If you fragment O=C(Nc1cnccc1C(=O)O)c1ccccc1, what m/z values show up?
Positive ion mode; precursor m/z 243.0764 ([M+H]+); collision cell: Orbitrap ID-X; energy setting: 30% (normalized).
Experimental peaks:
• 78.0338,3.4
• 95.0492,2.1
• 96.0443,81.4
• 105.0334,100.0
• 121.0396,27.6
• 140.0342,10.3
• 181.0759,2.1
• 199.0865,72.8
• 243.0761,42.3
